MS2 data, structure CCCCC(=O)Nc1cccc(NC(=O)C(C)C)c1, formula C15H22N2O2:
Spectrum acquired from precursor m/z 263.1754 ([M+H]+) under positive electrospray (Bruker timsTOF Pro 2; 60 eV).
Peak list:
92.0501[100]
109.0768[63]
108.0689[14]
65.0388[12]
82.0652[5]
80.0504[3]
110.0604[2]
